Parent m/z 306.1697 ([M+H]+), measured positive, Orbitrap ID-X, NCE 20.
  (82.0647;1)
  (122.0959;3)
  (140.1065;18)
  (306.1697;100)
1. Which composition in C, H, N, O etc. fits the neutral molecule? C17H23NO4
2. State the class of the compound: Alkaloids and derivatives > Tropane alkaloids
3. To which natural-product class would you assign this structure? Alkaloids; Ornithine alkaloids
4. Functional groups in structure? ester; alcohol; tertiary amine; benzene ring; piperidine; pyrrolidine
5. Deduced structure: CN1C2CC(OC(=O)C(CO)c3ccccc3)CC1C(O)C2
6. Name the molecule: anisodamine
7. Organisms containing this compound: Hyoscyamus albus, Anisodus tanguticus, Duboisia myoporoides and 8 more
